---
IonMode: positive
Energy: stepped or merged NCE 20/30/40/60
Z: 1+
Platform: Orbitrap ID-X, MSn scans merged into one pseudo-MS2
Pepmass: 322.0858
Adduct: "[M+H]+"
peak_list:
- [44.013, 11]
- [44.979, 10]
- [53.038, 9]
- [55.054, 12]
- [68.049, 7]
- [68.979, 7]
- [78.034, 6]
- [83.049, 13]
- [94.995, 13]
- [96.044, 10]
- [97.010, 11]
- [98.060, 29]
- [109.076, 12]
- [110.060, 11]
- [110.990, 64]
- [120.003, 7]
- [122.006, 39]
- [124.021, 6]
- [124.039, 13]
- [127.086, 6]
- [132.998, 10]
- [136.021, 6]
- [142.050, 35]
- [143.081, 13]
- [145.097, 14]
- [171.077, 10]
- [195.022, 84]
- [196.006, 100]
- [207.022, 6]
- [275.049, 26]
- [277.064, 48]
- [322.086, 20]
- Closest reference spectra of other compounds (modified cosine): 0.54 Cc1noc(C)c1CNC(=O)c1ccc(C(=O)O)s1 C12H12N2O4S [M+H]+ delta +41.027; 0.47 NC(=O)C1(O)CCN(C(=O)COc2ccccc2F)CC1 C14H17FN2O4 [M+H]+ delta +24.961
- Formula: C14H15N3O4S
- What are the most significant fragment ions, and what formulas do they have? 277.064 C13H13N2O3S+; 195.022 C8H7N2O2S+; 122.006 C6H4NS+
- Write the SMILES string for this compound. N1(C(=O)c2cc(-c3cccs3)on2)CCC(O)(C(N)=O)CC1
